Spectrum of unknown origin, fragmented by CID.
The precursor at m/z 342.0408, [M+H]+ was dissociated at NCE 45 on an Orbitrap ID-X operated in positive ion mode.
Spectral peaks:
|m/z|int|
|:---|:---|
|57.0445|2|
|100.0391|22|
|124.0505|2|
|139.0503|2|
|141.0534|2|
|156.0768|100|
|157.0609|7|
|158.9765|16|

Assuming [M+H]+, subtracting the adduct gives 342.0408 - 1.0073 = 341.0335 Da for the neutral.
Accurate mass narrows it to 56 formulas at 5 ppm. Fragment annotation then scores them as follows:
C14H13Cl2N3O3 +0.4 ppm, 100%
C13H13ClN3O4P +0.9 ppm, 100%
C9H10ClF2N5O5 -1.0 ppm, 100%
C9H12FN3O8S +1.8 ppm, 100%
Candidate C14H13Cl2N3O3 preferred (+0.4 ppm, RDBE 9); candidates such as C13H13ClN3O4P achieve the same coverage only with more heteroatom kinds.
Working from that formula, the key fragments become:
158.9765 C7H5Cl2+, loss of C7H9N3O3
156.0768 C6H10N3O2+, loss of C8H4Cl2O
Putative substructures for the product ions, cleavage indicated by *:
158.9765 *Cc1c(Cl)cccc1Cl
156.0768 *Nc1nc(OC)cc(OC)n1
Best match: COc1cc(OC)nc(NC(=O)Cc2c(Cl)cccc2Cl)n1 [C14H13Cl2N3O3]
